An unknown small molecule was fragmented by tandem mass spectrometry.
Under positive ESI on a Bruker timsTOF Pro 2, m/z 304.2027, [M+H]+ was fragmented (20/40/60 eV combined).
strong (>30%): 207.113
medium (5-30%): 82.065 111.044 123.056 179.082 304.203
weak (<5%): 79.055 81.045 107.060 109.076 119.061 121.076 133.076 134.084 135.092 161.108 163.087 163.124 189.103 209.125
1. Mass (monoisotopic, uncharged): 303.1947
2. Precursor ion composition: C17H26N3O2+
3. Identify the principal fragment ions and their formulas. 207.113 C11H15N2O2+; 179.082 C9H11N2O2+; 123.056 C6H7N2O+; 111.044 C6H7O2+; 82.065 C5H8N+
4. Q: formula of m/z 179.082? C9H11N2O2+
5. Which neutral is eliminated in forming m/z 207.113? C6H11N
6. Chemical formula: C17H25N3O2
7. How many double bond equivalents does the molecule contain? 7
8. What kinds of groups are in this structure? amide, imidazole
9. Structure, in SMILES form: CCn1ccnc1C1OCCCC1C(=O)N1CC=C(C)CC1
